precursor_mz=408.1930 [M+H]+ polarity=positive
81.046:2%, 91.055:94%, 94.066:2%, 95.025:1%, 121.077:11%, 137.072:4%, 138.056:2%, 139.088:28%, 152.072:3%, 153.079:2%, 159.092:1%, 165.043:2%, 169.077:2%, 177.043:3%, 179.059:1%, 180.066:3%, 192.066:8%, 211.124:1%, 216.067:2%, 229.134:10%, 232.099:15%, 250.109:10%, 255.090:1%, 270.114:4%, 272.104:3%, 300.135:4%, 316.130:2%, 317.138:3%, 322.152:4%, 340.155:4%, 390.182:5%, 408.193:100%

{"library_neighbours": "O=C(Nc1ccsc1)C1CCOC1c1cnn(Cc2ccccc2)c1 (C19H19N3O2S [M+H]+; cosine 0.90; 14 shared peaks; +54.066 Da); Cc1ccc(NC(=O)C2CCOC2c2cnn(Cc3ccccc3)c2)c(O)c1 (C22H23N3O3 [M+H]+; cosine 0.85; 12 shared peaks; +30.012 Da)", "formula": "C23H25N3O4", "diagnostic_ions": "91.055 = benzyl/tropylium", "smiles": "COc1ccc(NC(=O)C2CCOC2c2cnn(Cc3ccccc3)c2)cc1OC", "instrument": "Bruker timsTOF Pro 2", "collision_energy": "20/40/60 eV combined", "ccs": "210.3"}
